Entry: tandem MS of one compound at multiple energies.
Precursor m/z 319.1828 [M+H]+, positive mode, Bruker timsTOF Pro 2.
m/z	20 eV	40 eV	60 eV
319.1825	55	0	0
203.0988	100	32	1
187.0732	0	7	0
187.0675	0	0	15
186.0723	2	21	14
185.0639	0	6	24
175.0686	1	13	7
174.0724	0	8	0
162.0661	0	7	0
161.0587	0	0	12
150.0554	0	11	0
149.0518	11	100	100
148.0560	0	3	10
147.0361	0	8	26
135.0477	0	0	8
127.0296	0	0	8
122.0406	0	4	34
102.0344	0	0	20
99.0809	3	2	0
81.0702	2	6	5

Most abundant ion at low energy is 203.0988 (C12H12FN2+); at high energy it is 149.0518 (C8H6FN2+).
Q: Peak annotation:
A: 203.0988 C12H12FN2+; 187.0675 C11H8FN2+; 186.0723 C12H9FN+; 185.0639 C12H8FN+; 175.0686 C10H8FN2+; 149.0518 C8H6FN2+; 147.0361 C8H4FN2+; 122.0406 C7H5FN+
Q: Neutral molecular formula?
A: C18H23FN2O2
Q: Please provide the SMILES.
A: N#Cc1c(F)cccc1N1CCC(OCC2CCCCO2)CC1
